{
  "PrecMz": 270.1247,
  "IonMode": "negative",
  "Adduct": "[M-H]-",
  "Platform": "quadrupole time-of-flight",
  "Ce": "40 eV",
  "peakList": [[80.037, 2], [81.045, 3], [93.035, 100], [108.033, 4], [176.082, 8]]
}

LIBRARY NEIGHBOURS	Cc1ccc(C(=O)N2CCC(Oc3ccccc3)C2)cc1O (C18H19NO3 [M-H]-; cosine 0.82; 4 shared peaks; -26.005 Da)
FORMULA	C15H17N3O2
SMILES	Cc1nc(C(=O)N2CCC(Oc3ccccc3)C2)c[nH]1
